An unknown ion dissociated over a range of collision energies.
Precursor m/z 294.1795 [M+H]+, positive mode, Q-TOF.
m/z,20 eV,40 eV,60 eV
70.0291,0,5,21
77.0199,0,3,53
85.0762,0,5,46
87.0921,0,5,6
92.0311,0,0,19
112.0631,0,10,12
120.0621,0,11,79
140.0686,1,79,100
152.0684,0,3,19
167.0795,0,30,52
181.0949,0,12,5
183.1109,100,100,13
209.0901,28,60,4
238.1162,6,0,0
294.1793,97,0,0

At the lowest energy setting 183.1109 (C7H14F3N2+) is the base peak; at the highest, 140.0686 (C5H9F3N+) is.
Fragments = 209.0901 C8H12F3N2O+, 183.1109 C7H14F3N2+, 181.0949 C7H12F3N2+, 167.0795 C6H10F3N2+, 152.0684 C6H9F3N+, 140.0686 C5H9F3N+, 120.0621 C5H8F2N+, 112.0631 C5H8N2O+
Formula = C13H22F3N3O
Smiles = CC(N1CCN(C(=O)NCCC2CC2)CC1)C(F)(F)F
